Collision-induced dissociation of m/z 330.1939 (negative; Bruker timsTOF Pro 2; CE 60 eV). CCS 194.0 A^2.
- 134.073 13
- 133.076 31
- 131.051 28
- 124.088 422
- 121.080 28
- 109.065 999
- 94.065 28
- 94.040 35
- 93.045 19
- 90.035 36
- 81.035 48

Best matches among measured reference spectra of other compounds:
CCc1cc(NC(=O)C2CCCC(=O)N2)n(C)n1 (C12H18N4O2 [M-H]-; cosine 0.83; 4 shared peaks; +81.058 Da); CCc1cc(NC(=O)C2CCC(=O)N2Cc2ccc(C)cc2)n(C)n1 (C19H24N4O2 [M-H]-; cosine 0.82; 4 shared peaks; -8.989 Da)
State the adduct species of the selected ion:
[M-H]-
Neutral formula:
C17H25N5O2
Annotate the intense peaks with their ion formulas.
124.088 C6H10N3-; 90.035 C6H4N-; 81.035 C5H5O-
Structure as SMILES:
CCc1cc(NC(=O)C2CCCOC2c2cnn(CC)c2)n(C)n1
